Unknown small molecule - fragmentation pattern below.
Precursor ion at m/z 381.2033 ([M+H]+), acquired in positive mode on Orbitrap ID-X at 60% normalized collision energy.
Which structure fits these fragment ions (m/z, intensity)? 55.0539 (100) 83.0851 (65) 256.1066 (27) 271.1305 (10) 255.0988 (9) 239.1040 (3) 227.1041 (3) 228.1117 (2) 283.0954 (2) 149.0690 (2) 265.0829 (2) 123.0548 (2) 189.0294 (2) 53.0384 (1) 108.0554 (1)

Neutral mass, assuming [M+H]+: 381.2033 - 1.0073 = 380.1960 Da.
Taking C20H24N6O2 from the 32 candidates at 5 ppm (-0.1 ppm error, RDBE 12).
MS2 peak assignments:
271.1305 C13H15N6O+, loss of C7H10O
255.0988 C12H11N6O+, loss of C8H14O
83.0851 C6H11+, loss of C14H14N6O2
55.0539 C4H7+, loss of C16H18N6O2
Explained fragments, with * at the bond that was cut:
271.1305 *Nc1cc(Nc2ncnc3c2cnn3C)ccc1OC
83.0851 *C1CCCCC1
Formula C20H24N6O2 - structure COc1ccc(Nc2ncnc3c2cnn3C)cc1NC(=O)C1CCCCC1.
